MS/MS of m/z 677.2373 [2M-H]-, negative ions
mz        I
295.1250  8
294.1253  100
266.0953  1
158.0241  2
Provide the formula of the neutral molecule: C18H17N3O4. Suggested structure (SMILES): CCn1cc(C(=O)Nc2ccc3oc(C(=O)O)cc3c2)c(C2CC2)n1. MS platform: Bruker timsTOF Pro 2. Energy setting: 60 eV. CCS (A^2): 273.5.
